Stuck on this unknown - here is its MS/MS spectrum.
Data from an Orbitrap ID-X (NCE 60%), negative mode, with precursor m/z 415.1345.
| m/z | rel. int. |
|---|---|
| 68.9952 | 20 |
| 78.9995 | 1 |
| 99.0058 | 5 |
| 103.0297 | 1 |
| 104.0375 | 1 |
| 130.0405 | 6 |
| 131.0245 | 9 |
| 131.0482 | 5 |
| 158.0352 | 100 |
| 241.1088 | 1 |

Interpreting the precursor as [M+HCOO]- gives M = 415.1345 - 44.9982, i.e. 370.1363 Da.
Exam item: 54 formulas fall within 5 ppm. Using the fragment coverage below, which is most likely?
C15H17F3N6O2 -0.6 ppm, 100%
C17H20F6O2 -1.2 ppm, 88%
C20H19F5O +1.9 ppm, 88%
C10H20F6N6S -3.1 ppm, 89%
C12H18F4N6O3 -3.7 ppm, 90%
Since C15H17F3N6O2 explains more fragment intensity than any rival, it was chosen (-0.6 ppm, RDBE 9).
Main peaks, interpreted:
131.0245 C7H3N2O-, loss of C9H15F3N4O3
130.0405 C7H4N3-, loss of C9H14F3N3O4
99.0058 C2H2F3O-, loss of C14H16N6O3
68.9952 CF3-, loss of C15H18N6O4
Annotation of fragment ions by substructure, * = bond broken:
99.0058 *OCC(F)(F)F
68.9952 *C(F)(F)F
Output: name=N-[4-(1H-1,2,3,4-tetrazol-1-yl)phenyl]-3-(2,2,2-trifluoroethoxy)piperidine-1-carboxamide; formula=C15H17F3N6O2; smiles=O=C(Nc1ccc(-n2cnnn2)cc1)N1CCCC(OCC(F)(F)F)C1
